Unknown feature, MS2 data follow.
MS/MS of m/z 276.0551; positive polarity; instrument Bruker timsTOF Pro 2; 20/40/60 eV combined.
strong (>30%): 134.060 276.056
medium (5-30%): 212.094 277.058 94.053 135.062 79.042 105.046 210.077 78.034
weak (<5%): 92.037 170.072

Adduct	[M+H]+
Formula	C11H9N5O2S
Name	N-{[1,2,4]triazolo[1,5-a]pyridin-2-yl}pyridine-3-sulfonamide
Smiles	O=S(=O)(Nc1nc2ccccn2n1)c1cccnc1
